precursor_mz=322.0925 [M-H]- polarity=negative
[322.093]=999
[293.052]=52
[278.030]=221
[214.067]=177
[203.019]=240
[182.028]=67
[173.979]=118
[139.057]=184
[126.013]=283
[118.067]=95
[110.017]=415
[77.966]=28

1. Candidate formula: C16H18FNO3S
2. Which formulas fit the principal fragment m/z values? 293.052 C14H12FNO3S-; 278.030 C13H9FNO3S-; 203.019 C8H8FO3S-; 182.028 C8H8NO2S-; 139.057 C8H8FO-; 118.067 C8H8N-; 110.017 C6H3FO-
3. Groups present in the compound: sulfonamide, benzene ring, aryl fluoride
4. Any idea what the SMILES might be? CCOc1cc(S(=O)(=O)NC(C)c2ccccc2)ccc1F
5. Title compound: 3-ethoxy-4-fluoro-N-(1-phenylethyl)benzene-1-sulfonamide
6. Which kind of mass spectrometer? Bruker timsTOF Pro 2
7. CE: 20/40/60 eV combined
8. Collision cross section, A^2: 173.0
